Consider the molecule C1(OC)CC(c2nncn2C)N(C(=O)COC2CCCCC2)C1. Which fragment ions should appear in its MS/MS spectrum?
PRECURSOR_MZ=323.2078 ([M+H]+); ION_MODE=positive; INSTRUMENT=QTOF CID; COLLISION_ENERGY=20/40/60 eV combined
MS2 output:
mz,intensity,formula
68.050,3,C4H6N+
83.086,2,C6H11+
84.056,20,C3H6N3+
100.076,24,C5H10NO+
130.087,2,C6H12NO2+
158.082,6,C7H12NO3+
183.125,6,C8H15N4O+
223.120,4,C10H15N4O2+
241.129,100,C10H17N4O3+
323.207,29,C16H27N4O3+
CCS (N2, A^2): 180.3
